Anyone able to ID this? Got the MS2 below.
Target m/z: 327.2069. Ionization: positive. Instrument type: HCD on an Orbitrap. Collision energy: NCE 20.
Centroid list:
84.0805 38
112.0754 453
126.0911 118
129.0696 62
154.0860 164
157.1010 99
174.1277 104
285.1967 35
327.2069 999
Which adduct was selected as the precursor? [M+H]+. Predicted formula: C20H26N2O2. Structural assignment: CC(=O)N1CCC(C(=O)N2CC3(CC(c4ccccc4)C3)C2)CC1.
